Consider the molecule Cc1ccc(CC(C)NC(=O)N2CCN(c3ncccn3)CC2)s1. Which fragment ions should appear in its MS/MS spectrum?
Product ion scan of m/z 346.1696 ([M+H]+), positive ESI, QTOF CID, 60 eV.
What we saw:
78.034   41, 79.030   94, 80.050   133, 81.045   38, 95.061   148, 96.056   63, 111.027   106, 120.056   29, 122.072   999, 133.064   36, 148.087   93, 149.084   56
